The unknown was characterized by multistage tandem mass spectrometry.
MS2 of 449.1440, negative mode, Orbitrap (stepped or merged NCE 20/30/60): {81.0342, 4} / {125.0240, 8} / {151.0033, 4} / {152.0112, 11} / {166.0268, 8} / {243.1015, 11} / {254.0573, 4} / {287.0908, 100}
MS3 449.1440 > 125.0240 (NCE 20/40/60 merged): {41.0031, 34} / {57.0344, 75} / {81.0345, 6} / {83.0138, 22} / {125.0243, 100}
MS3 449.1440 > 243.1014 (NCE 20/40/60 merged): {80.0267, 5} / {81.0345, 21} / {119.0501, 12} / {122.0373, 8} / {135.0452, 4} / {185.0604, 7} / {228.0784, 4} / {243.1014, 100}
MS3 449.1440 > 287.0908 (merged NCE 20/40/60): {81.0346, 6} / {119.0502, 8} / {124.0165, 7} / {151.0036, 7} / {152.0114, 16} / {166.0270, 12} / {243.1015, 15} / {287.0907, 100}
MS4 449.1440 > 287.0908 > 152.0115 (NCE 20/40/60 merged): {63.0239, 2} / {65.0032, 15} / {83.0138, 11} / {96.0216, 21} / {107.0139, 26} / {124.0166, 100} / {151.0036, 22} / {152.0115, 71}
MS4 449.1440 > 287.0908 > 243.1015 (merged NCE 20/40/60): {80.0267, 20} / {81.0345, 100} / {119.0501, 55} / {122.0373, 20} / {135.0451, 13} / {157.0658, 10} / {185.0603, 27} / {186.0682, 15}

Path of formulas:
C22H25O10- -(C16H20O7)-> C6H5O3-
C22H25O10- -(C7H10O7)-> C15H15O3-
C22H25O10- -(C6H10O5)-> C16H15O5- -(CO2)-> C15H15O3-
Question: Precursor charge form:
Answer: [M-H]-
Question: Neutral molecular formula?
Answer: C22H26O10
Question: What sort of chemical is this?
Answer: Phenylpropanoids and polyketides > Flavonoids > Flavonoid glycosides
Question: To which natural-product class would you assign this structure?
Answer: Shikimates and Phenylpropanoids / Flavonoids
Question: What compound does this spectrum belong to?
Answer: Asebotin
Question: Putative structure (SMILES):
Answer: COc1cc(O)c(C(=O)CCc2ccc(O)cc2)c(OC2OC(CO)C(O)C(O)C2O)c1
